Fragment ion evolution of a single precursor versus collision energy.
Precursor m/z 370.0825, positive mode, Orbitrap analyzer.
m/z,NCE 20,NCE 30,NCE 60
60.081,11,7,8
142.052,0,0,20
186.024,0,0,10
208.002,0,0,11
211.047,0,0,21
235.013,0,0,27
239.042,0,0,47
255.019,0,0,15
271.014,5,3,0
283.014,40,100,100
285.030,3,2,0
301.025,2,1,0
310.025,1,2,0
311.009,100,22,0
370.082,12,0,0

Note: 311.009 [C13H6F3N2O2S+] is the top peak at low CE, replaced by 283.014 [C12H6F3N2OS+] once the energy is high.
Adduct	[M+H]+
Fragments	311.009 C13H6F3N2O2S+, 283.014 C12H6F3N2OS+, 235.013 C11H5F2N2S+, 211.047 C10H6F3N2+, 142.052 C9H6N2+, 60.081 C3H10N+
Formula	C16H14F3N3O2S
Smiles	CCCNC(=O)CSc1nc(-c2ccco2)cc(C(F)(F)F)c1C#N
